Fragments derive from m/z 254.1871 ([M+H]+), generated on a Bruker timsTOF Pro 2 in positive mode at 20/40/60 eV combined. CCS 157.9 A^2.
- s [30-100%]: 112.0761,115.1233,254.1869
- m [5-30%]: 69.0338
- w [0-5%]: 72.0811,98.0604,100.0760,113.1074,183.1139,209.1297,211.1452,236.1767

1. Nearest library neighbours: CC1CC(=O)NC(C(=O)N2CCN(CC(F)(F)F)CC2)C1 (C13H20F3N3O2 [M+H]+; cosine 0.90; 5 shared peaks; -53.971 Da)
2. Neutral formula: C13H23N3O2
3. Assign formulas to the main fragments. 209.1297 C11H17N2O2+, 115.1233 C6H15N2+, 112.0761 C6H10NO+, 100.0760 C5H10NO+, 69.0338 C4H5O+
4. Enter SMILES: CCN1CCN(C(=O)C2CC(C)CC(=O)N2)CC1
